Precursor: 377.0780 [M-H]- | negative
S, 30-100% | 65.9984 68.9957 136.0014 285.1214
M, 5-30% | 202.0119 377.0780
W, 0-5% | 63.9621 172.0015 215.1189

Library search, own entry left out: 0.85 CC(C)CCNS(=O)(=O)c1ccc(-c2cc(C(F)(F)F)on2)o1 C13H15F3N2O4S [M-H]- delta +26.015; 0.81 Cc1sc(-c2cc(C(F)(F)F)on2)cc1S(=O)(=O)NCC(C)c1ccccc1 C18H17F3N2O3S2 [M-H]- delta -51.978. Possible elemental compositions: C11H24FN2O5PS2 (+1.2 ppm), C12H18N4O8S (+2.0 ppm), C15H17F3N2O4S (-2.2 ppm), C22H19O2PS (+2.5 ppm), C15H15ClF4N4O (-4.7 ppm); 84 CHNOPSFCl formulas within 5 ppm. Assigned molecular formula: C15H17F3N2O4S. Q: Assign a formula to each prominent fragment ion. 202.0119 C8H3F3NO2-; 136.0014 C4HF3NO-; 68.9957 CF3-; 65.9984 C3NO-. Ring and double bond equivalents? 7. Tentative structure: O=S(=O)(NC1CCCCCC1)c1ccc(-c2cc(C(F)(F)F)on2)o1. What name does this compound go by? N-CYCLOHEPTYL-5-[5-(TRIFLUOROMETHYL)-1,2-OXAZOL-3-YL]FURAN-2-SULFONAMIDE. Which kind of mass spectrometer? Orbitrap ID-X, MSn scans merged into one pseudo-MS2. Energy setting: NCE 20/30/40/60 merged.
